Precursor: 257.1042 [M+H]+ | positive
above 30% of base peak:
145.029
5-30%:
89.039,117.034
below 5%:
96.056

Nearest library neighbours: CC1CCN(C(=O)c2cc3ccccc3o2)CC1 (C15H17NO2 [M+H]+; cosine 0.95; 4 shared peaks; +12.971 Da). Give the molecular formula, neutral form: C13H12N4O2. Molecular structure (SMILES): Cn1cnc(CNC(=O)c2coc3ccccc23)n1. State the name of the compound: N-[(1-methyl-1H-1,2,4-triazol-3-yl)methyl]-1-benzofuran-3-carboxamide. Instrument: Bruker timsTOF Pro 2. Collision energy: 40 eV. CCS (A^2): 158.2.
